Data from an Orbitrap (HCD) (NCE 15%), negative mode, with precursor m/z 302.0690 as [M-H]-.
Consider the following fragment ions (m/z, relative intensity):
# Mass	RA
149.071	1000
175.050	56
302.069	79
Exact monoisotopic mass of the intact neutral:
303.0775
Suggest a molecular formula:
C15H14ClN3O2
Proposed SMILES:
Cc1ccccc1C(=O)NNC(=O)Nc1ccc(Cl)cc1
